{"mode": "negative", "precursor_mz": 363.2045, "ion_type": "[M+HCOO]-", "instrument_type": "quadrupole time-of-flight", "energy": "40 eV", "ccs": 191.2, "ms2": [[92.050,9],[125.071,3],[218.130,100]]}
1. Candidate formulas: C10H26N10S (+0.1 ppm), C17H26N4O2 (+2.3 ppm), C12H27ClN8 (+5.0 ppm); 14 CHNOPSFCl formulas within 10 ppm
2. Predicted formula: C17H26N4O2
3. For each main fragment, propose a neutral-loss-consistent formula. 218.130 C12H16N3O-; 92.050 C6H6N-
4. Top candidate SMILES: Cc1cncc(C(=O)NC2CCN(C(=O)NC(C)(C)C)CC2)c1
